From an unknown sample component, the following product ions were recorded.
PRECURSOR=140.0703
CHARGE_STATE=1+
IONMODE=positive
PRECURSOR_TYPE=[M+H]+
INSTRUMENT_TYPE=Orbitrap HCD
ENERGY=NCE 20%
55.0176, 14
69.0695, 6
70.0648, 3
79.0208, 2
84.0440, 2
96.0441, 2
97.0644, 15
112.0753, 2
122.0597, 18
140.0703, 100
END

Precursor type [M+H]+; M(neutral) = 140.0703 - 1.0073 = 139.0630 Da.
No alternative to C7H9NO2 lies within 5 ppm; its error is -2.2 ppm and RDBE is 4.
Observed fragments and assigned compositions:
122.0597 C7H8NO+, loss of water (H2O)
97.0644 C6H9O+, loss of isocyanic acid (CHNO)
69.0695 C5H9+, loss of C2HNO2
55.0176 C3H3O+, loss of C4H7NO
The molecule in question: Rolziracetam (C7H9NO2), SMILES C1(=O)CCC2CCC(=O)N12.
What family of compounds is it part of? Pyrrolizidines / Pyrrolizidinones
